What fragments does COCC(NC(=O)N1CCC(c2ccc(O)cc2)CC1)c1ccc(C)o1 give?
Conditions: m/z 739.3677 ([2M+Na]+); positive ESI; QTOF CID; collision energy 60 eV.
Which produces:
strong (>30%): 381.1793 [C20H26N2NaO4+]
medium (5-30%): 204.0626 [C9H11NNaO3+] 161.0574 [C8H10NaO2+]
weak (<5%): 139.0750 [C8H11O2+]
CCS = 283.0
